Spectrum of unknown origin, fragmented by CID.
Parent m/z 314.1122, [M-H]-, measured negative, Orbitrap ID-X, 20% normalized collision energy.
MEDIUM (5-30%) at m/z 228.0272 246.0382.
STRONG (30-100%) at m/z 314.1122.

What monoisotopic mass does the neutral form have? 315.1195. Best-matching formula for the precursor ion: C14H15F3N3O2-. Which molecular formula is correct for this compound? C14H16F3N3O2. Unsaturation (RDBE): 7. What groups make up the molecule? amide; primary amine; benzene ring; pyrrolidine; trifluoromethyl. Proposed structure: NC1CCN(C(=O)CNC(=O)c2cccc(C(F)(F)F)c2)C1.
